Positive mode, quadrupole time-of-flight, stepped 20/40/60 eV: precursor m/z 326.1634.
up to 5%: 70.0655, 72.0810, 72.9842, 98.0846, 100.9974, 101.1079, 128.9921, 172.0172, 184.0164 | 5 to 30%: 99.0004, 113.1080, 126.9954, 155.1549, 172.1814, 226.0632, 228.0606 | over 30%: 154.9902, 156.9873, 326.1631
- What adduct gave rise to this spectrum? [M+H]+
- Monoisotopic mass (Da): 325.1557
- Formula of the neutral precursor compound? C16H24ClN3O2
- Translate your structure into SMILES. CC(CNC(=O)c1ccc(Cl)cc1O)CN1CCN(C)CC1
